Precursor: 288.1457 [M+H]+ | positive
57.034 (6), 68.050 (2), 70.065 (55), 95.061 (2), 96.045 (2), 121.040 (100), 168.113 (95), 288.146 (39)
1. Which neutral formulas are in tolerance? C14H17N5O2 (+0.7 ppm), C14H25NOS2 (+2.3 ppm), C11H21ClF3N3 (+2.8 ppm); 8 CHNOPSFCl formulas within 5 ppm
2. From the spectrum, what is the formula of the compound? C14H17N5O2
3. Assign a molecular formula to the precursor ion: C14H18N5O2+
4. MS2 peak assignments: 168.113 C8H14N3O+, 121.040 C6H5N2O+, 70.065 C4H8N+
5. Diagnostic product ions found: 70.065 = pyrrolinium (proline/pyrrolidine immonium)
6. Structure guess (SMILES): O=C(Nc1ccncc1)N1CCCC1c1noc(CC)n1
7. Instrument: Orbitrap ID-X
8. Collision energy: merged NCE 15/20/30/60
